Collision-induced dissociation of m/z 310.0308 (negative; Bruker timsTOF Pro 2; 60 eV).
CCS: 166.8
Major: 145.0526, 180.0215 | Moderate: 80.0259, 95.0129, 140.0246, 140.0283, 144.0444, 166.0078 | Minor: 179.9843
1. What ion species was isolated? [M-H]-
2. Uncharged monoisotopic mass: 311.0383
3. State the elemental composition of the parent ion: C14H13ClNO3S-
4. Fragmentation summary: 180.0215 C9H7ClNO-, 145.0526 C9H7NO-, 144.0444 C9H6NO-
5. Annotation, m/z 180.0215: C9H7ClNO-
6. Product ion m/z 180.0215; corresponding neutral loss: C5H6O2S
7. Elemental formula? C14H14ClNO3S
8. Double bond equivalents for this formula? 8
9. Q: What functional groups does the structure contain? amide, benzene ring, furan, aryl chloride
10. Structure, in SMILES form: Cc1ccc(Cl)cc1NC(=O)CS(=O)c1ccoc1C
